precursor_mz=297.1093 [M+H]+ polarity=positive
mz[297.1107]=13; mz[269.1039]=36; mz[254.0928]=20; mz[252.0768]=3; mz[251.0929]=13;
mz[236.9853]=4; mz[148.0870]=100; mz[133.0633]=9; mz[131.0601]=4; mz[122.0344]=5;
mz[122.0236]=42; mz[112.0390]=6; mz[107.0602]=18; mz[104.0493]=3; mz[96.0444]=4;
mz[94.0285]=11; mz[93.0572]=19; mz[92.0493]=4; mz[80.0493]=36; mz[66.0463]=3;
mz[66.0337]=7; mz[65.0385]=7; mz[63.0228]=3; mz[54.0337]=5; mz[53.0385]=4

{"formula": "C14H12N6O2", "precursor_ion": "C14H13N6O2+", "rdbe": "12", "smiles": "Cc1nnnn1-c1cccc(NC(=O)c2ccc(=O)[nH]c2)c1", "instrument": "Orbitrap ID-X, MSn scans merged into one pseudo-MS2", "collision_energy": "merged NCE 15/20/40/60"}
